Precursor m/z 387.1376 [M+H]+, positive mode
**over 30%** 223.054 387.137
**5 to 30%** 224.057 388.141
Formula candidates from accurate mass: C20H22N2O4S (+0.8 ppm), C13H27N2O7PS (+6.9 ppm), C23H24ClFS (+8.3 ppm); 139 CHNOPSFCl formulas within 10 ppm
Assigned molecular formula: C20H22N2O4S
2D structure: CCOc1ccc(C(CO)N(C)S(=O)(=O)c2cccc3cnccc23)cc1
Instrument: Bruker timsTOF Pro 2
Which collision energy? 20 eV
Collision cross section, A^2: 193.1
